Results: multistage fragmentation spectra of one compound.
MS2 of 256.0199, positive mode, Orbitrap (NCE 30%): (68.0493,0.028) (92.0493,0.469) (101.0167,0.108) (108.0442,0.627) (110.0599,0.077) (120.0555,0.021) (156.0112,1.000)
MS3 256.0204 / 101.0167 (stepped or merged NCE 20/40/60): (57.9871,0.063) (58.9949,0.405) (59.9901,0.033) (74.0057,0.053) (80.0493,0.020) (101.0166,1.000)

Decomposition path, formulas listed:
C9H10N3O2S2+, minus C6H5NO2S gives C3H5N2S+
Ion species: [M+H]+
Which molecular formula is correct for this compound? C9H9N3O2S2
Assign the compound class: Benzene and substituted derivatives / Benzenesulfonamides
Deduced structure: Nc1ccc(S(=O)(=O)Nc2nccs2)cc1
Which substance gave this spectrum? sulfathiazole
